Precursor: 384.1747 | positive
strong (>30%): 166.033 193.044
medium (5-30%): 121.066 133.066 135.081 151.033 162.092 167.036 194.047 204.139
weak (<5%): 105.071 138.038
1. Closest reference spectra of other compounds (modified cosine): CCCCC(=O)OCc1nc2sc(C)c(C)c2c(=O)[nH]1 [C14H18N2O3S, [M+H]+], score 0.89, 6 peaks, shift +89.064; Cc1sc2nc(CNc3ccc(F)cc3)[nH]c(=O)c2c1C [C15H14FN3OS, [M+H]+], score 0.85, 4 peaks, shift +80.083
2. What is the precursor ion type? [M+H]+
3. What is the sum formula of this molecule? C21H25N3O2S
4. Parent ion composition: C21H26N3O2S+
5. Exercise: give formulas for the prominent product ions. 193.044 C9H9N2OS+, 162.092 C10H12NO+, 135.081 C9H11O+
6. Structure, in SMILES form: CCCOc1ccc2c(c1)CCN(Cc1nc3sc(C)c(C)c3c(=O)[nH]1)C2
7. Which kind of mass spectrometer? Bruker timsTOF Pro 2
8. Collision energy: 60 eV
9. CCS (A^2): 202.7
